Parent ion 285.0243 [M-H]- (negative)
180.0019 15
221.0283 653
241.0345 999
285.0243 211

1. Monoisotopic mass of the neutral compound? 286.0321
2. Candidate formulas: C6H10F4O8 (+1.4 ppm), C12H11FO5S (+1.6 ppm), C12H9ClF2N2O2 (-1.7 ppm), C9H16Cl2N2O2S (+2.2 ppm), C9H12F2O6S (-2.4 ppm); 24 CHNOPSFCl formulas within 5 ppm
3. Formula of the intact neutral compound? C12H9ClF2N2O2
4. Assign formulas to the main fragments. 241.0345 C11H8ClF2N2-, 221.0283 C11H7ClFN2-
5. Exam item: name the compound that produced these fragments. 1-(3-chlorophenyl)-5-(difluoromethyl)-3-methyl-1H-pyrazole-4-carboxylic acid
6. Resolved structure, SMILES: Cc1nn(-c2cccc(Cl)c2)c(C(F)F)c1C(=O)O
7. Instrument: Orbitrap ID-X
8. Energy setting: NCE 15
